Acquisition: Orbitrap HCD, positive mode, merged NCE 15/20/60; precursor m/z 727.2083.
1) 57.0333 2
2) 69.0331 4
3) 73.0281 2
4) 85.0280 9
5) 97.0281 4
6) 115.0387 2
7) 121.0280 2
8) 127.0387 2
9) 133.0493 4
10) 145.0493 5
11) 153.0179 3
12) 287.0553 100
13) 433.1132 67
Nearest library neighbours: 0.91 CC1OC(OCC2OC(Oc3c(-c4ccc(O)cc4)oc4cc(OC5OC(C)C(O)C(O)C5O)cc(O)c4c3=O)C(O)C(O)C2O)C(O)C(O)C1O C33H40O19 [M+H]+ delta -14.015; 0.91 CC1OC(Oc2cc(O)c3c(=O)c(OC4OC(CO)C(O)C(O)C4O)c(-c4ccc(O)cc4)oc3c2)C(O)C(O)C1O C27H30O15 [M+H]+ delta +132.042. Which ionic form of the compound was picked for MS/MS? [M+H]+. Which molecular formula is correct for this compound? C32H38O19. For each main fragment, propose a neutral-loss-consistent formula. 433.1132 C21H21O10+, 287.0553 C15H11O6+, 85.0280 C4H5O2+. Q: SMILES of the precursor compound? CC1OC(Oc2cc(O)c3c(=O)c(OC4OC(CO)C(OC5OC(CO)C(O)C(O)C5O)C4O)c(-c4ccc(O)cc4)oc3c2)C(O)C(O)C1O.
